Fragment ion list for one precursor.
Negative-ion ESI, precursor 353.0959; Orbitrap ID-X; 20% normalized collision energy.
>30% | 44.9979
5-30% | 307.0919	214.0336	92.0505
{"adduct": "[M+HCOO]-", "formula": "C18H16N2OS", "smiles": "O=C(NCc1ccccc1-c1ccsc1)Nc1ccccc1", "name": "1-phenyl-3-(2-(thiophen-3-yl)benzyl)urea"}
